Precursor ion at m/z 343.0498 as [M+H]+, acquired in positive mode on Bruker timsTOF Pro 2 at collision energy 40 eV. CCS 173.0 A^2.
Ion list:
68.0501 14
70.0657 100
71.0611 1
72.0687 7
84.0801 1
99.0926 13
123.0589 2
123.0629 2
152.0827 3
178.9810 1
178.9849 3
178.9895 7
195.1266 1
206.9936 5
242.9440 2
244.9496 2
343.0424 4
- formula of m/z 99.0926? C5H11N2+
- Which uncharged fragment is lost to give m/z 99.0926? C7H4ClF3O2S
- Proposed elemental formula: C12H14ClF3N2O2S
- What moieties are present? secondary amine; sulfonamide; benzene ring; pyrrolidine; trifluoromethyl; aryl chloride
- Inferred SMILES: CN(C1CCNC1)S(=O)(=O)c1ccc(Cl)c(C(F)(F)F)c1
